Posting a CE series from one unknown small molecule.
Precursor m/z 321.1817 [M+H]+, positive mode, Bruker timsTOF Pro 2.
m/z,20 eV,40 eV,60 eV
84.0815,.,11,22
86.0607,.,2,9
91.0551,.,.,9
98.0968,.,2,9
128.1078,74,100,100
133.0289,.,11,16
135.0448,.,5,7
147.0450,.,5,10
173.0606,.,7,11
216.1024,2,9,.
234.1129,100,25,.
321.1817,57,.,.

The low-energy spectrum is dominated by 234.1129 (C13H16NO3+), the high-energy spectrum by 128.1078 (C7H14NO+).
Question: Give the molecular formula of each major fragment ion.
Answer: 234.1129 C13H16NO3+; 173.0606 C11H9O2+; 133.0289 C8H5O2+; 128.1078 C7H14NO+; 84.0815 C5H10N+
Question: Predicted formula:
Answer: C17H24N2O4
Question: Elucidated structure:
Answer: CC(CN1CCOCC1)N1CCOc2c(cccc2C(=O)O)C1
Question: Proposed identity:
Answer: 4-[1-(morpholin-4-yl)propan-2-yl]-2,3,4,5-tetrahydro-1,4-benzoxazepine-9-carboxylic acid
